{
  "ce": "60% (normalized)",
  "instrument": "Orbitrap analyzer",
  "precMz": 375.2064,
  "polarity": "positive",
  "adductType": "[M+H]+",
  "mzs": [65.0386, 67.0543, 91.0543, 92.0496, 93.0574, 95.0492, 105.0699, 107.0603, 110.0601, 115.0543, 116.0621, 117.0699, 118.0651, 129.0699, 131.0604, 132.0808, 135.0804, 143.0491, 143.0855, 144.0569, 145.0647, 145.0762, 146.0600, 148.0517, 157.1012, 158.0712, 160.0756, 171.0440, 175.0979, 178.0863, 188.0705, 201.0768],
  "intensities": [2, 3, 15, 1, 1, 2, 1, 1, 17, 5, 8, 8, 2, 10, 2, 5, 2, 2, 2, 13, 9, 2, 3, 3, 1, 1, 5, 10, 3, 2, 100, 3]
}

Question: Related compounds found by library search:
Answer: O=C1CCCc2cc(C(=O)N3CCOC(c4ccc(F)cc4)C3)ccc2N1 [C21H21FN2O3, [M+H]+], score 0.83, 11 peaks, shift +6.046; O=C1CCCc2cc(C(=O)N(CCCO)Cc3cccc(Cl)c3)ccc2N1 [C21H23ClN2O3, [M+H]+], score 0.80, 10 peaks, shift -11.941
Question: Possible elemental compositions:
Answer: C16H27F5N2O2 (-0.4 ppm), C24H26N2O2 (-0.8 ppm), C12H29F2N6O3P (-4.2 ppm); 27 CHNOPSFCl formulas within 5 ppm
Question: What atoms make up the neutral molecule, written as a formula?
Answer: C24H26N2O2
Question: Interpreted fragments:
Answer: 188.0705 C11H10NO2+, 110.0601 C6H8NO+, 91.0543 C7H7+
Question: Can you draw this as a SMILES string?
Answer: O=C1CCCc2cc(C(=O)N3CC(c4ccccc4)C4CCCC43)ccc2N1
